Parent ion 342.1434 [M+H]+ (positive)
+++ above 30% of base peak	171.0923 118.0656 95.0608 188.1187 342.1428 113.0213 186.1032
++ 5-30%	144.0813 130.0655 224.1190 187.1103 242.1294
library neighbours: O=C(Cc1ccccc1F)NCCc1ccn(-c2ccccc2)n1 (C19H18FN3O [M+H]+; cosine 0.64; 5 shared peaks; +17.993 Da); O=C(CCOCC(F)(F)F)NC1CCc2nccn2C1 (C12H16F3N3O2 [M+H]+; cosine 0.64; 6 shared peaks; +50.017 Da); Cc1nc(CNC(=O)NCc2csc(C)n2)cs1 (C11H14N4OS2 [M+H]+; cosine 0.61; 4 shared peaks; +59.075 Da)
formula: C16H18F3N3O2
rdbe: 8
smiles: Cc1nn(-c2ccccc2)c(C)c1NC(=O)CCOCC(F)(F)F
instrument: Bruker timsTOF Pro 2
collision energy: 40 eV
ccs: 177.3
